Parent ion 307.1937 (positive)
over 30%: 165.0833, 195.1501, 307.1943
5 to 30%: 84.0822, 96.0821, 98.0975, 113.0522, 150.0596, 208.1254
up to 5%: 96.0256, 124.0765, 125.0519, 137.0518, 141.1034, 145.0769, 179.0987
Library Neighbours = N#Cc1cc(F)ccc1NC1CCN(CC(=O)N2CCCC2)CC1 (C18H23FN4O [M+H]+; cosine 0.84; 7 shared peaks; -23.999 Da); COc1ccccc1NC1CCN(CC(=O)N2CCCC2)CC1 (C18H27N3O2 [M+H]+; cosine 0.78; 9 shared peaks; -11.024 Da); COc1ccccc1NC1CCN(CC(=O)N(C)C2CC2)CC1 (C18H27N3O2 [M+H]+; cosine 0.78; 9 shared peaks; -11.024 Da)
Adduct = [M+H]+
Formula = C16H23FN4O
Diagnostic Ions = 84.0822 = tetrahydropyridinium (piperidine type)
Smiles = O=C(CN1CCC(Nc2ncccc2F)CC1)N1CCCC1
Name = 2-{4-[(3-fluoropyridin-2-yl)amino]piperidin-1-yl}-1-(pyrrolidin-1-yl)ethan-1-one
Instrument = Bruker timsTOF Pro 2
Collision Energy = 20/40/60 eV combined
Ccs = 173.6
